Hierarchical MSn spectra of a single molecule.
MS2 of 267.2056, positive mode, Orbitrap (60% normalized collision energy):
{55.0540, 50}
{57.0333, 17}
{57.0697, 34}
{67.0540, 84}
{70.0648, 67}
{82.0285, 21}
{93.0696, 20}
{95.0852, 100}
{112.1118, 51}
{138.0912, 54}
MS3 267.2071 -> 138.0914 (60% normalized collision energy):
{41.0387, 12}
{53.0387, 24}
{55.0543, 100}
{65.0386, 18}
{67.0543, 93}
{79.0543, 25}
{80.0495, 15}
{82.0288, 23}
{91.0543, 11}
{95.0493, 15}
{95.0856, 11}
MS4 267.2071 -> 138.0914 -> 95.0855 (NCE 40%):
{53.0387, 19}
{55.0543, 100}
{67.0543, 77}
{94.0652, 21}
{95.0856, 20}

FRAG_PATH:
C15H27N2O2+ -(C7H15NO)-> C8H12NO+ -(CHNO)-> C7H11+
ADDUCT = [M+H]+
FORMULA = C15H26N2O2
SMILES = CC1(C)CN(C(=O)NCC2=CCCCC2)CCC1O
